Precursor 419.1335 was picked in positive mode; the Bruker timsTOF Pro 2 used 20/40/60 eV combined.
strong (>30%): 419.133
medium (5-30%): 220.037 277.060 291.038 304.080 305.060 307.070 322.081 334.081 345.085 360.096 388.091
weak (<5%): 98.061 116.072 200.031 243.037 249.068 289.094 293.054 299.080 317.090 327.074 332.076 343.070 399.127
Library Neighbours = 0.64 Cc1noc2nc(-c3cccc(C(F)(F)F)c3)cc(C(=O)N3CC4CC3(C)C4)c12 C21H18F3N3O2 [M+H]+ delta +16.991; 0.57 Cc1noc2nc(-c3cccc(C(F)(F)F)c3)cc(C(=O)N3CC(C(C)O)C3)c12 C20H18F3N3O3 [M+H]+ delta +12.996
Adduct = [M+H]+
Formula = C20H17F3N4O3
Fragments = 388.091 C19H13F3N3O3+; 360.096 C18H13F3N3O2+; 345.085 C18H12F3N2O2+; 322.081 C15H11F3N3O2+; 291.038 C14H6F3N2O2+
Rdbe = 13
Groups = amide; benzene ring; pyridine; trifluoromethyl
Smiles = Cc1noc2nc(-c3cccc(C(F)(F)F)c3)cc(C(=O)N3CC(CC(N)=O)C3)c12
